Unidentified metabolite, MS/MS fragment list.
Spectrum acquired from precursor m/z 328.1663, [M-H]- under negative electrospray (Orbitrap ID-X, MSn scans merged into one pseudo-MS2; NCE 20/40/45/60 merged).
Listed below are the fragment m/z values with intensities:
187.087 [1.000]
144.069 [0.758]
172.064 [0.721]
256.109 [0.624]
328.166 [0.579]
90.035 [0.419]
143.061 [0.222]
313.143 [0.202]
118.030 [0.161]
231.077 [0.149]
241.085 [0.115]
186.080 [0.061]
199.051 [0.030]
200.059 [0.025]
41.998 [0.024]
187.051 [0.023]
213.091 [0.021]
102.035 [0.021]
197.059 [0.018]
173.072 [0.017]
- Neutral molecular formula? C18H23N3O3
- Putative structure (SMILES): COc1cccc(-c2nc(C(=O)N3CCOCC3(C)C)c(C)[nH]2)c1
- Identity: 4-[2-(3-methoxyphenyl)-5-methyl-1H-imidazole-4-carbonyl]-3,3-dimethylmorpholine
